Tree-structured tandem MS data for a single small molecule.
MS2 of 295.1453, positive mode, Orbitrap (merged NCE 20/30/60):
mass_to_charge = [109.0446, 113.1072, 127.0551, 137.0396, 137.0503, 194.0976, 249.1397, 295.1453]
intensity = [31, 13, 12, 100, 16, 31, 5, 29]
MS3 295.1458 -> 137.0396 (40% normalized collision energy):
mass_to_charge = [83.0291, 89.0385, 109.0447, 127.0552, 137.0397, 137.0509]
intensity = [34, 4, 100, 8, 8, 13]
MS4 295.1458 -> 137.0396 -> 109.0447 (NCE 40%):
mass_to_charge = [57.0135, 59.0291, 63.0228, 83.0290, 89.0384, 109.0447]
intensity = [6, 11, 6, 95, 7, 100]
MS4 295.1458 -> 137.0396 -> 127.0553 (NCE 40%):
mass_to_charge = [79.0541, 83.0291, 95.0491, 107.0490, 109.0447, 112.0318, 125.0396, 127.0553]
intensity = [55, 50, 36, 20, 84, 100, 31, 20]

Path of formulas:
C15H20FN2O3+ -(C7H14N2O2)-> C8H6FO+ -(CO)-> C7H6F+
- Adduct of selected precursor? [M+H]+
- Elemental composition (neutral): C15H19FN2O3
- Structural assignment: Cc1cc(C(=O)N2CCCN(CC(=O)O)CC2)ccc1F
- Name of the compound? 2-[4-(4-fluoro-3-methylbenzoyl)-1,4-diazepan-1-yl]acetic acid
